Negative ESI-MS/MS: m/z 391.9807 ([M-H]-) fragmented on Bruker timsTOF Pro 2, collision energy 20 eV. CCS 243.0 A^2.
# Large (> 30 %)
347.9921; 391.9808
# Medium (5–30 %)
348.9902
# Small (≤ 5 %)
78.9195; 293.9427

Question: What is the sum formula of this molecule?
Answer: C13H16BrNO6S
Question: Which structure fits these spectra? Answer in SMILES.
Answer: OC(=O)C1CCN(S(=O)(=O)c2cc(OC)c(OC)cc2Br)C1
Question: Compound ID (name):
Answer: 1-(2-bromo-4,5-dimethoxybenzenesulfonyl)pyrrolidine-3-carboxylic acid
